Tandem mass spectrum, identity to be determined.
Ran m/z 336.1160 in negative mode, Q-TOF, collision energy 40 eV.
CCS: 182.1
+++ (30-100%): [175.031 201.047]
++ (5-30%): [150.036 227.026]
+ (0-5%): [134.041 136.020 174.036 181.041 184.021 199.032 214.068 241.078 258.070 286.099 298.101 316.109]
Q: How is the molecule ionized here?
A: [M-H]-
Q: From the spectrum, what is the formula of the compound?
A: C16H17F2N3O3
Q: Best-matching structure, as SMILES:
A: CC(CO)N(C)C(=O)Nc1ccnc(Oc2ccc(F)cc2F)c1
Q: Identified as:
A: 1-[2-(2,4-difluorophenoxy)pyridin-4-yl]-3-[(2R)-1-hydroxypropan-2-yl]-3-methylurea
